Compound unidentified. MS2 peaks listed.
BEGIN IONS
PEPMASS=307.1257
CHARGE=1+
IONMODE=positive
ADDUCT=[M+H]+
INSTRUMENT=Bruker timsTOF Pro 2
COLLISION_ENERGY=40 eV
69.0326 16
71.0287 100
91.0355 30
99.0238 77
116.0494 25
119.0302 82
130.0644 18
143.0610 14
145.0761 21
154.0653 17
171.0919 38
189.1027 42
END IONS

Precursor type [M+H]+; M(neutral) = 307.1257 - 1.0073 = 306.1184 Da.
Of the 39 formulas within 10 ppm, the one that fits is C16H16F2N2O2 (+1.4 ppm, RDBE 9).
Taking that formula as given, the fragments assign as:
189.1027 C11H13N2O+, loss of C5H4F2O
171.0919 C11H11N2+, loss of C5H6F2O2
119.0302 C5H5F2O+, loss of C11H12N2O
99.0238 C5H4FO+, loss of C11H13FN2O
71.0287 C4H4F+, loss of C12H13FN2O2
What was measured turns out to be CC1C(C(=O)N2CCOC(c3cccc(C#N)c3)C2)C1(F)F, i.e. C16H16F2N2O2.
